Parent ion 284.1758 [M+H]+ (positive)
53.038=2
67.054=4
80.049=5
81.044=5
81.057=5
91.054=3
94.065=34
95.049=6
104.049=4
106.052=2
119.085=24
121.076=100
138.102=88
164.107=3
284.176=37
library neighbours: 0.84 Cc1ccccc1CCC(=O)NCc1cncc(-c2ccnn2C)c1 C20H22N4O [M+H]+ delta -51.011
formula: C17H21N3O
precursor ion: C17H22N3O+
fragments: 138.102 C7H12N3+, 121.076 C7H9N2+, 119.085 C9H11+, 95.049 C6H7O+, 94.065 C6H8N+, 81.057 C5H7N+, 81.044 C4H5N2+, 80.049 C5H6N+
groups: amide; benzene ring; pyrazole
smiles: CCc1cccc(CC(=O)NC2CCc3[nH]ncc3C2)c1
instrument: Orbitrap ID-X
collision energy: NCE 20/30/60 merged
